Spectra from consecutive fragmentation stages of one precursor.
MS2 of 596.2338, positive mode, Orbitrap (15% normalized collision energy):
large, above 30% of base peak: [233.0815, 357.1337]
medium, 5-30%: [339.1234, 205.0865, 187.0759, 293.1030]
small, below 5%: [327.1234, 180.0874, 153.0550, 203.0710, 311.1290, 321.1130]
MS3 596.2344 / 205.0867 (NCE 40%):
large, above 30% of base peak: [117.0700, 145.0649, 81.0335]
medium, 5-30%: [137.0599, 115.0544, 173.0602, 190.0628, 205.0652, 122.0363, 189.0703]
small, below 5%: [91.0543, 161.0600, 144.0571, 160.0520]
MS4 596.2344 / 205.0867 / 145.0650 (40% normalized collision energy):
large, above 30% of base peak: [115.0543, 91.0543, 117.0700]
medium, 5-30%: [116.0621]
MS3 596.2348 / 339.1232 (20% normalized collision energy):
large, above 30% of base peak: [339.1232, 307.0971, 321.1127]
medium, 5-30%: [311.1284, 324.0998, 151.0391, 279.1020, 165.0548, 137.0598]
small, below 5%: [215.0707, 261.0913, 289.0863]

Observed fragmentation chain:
C28H38NO13+, minus C16H25NO10 gives C12H13O3+, minus C2H4O2 gives C10H9O+
C28H38NO13+, minus C8H19NO8 gives C20H19O5+
1. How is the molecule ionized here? [M+NH4]+
2. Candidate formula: C28H34O13
3. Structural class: Lignans, neolignans and related compounds > Lignan glycosides
4. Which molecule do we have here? 8-Hydroxypinoresinol-acetat
5. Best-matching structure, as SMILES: COc1cc(C2OCC3(OC(C)=O)C(c4ccc(OC5OC(CO)C(O)C(O)C5O)c(OC)c4)OCC23)ccc1O
6. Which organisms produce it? Olea europaea
